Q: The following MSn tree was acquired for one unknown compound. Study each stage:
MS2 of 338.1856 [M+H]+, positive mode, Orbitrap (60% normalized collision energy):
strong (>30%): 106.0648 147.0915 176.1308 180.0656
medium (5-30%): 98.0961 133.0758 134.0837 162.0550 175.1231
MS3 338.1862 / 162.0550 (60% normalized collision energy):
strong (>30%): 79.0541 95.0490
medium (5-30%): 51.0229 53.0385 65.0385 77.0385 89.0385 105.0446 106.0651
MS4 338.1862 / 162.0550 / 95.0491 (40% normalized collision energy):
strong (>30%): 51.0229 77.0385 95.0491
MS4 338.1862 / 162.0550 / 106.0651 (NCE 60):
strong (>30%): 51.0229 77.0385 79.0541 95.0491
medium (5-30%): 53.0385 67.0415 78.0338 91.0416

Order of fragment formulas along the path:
C20H24N3O2+, minus C11H16N2 gives C9H8NO2+, minus C3HNO gives C6H7O+
C20H24N3O2+, minus C11H16N2 gives C9H8NO2+, minus C2O2 gives C7H8N+
{"formula": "C20H23N3O2", "smiles": "c1cc(C2CC2)[nH]c(=O)c1C(=O)N1CCCCCC1c1ccncc1"}
